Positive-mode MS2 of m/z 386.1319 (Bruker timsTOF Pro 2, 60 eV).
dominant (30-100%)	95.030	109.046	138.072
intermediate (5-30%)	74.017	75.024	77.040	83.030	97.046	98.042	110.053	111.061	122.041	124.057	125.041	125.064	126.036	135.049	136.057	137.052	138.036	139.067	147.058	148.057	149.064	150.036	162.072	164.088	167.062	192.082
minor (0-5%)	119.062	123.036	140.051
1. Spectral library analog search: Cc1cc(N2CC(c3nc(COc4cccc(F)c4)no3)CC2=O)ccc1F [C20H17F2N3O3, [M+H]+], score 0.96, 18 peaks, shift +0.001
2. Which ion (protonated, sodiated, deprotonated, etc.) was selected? [M+H]+
3. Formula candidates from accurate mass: C21H21FNO3P (+0.8 ppm), C20H17F2N3O3 (+2.1 ppm), C18H22F2NO4P (-2.1 ppm), C15H23F3NO5P (-5.1 ppm), C14H22ClF2N3O5 (+7.8 ppm); 122 CHNOPSFCl formulas within 10 ppm
4. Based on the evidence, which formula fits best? C20H17F2N3O3
5. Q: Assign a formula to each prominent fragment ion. 192.082 C11H11FNO+; 164.088 C10H11FN+; 149.064 C9H8FN+
6. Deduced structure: C(Oc1ccc(F)cc1)c1noc(C2CC(=O)N(c3ccc(F)c(C)c3)C2)n1
